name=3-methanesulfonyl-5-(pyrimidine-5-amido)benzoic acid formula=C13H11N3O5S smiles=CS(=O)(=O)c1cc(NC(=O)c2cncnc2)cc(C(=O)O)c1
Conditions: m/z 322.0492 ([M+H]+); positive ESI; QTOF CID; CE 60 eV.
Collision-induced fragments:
[79.030, 0.43] C4H3N2+;[92.028, 0.03];[97.041, 0.05];
[107.025, 1.00] C5H3N2O+;[115.043, 0.03];[142.053, 0.12];
[143.061, 0.08];[153.047, 0.05];[155.058, 0.03];
[169.066, 0.06];[170.048, 0.15];[172.064, 0.05];
[196.051, 0.24] C11H6N3O+;[197.037, 0.03];[198.067, 0.06] C11H8N3O+;
[242.058, 0.06] C12H8N3O3+
